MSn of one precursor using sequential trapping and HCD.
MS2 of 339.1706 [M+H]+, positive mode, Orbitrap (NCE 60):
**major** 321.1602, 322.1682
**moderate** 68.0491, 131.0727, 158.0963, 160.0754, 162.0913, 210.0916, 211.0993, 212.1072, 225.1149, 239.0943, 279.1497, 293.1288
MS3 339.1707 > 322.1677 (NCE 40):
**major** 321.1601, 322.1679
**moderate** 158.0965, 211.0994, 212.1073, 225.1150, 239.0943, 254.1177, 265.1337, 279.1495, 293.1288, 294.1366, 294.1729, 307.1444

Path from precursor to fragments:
C20H23N2O3+ -(HO)-> C20H22N2O2+
Formula: C20H22N2O3
Class: Organoheterocyclic compounds > Quinolizines
Smiles: COc1ccc2c(c1)N1C(=O)CC34C=CC[N+]5([O-])CCC2C(CC3)C145
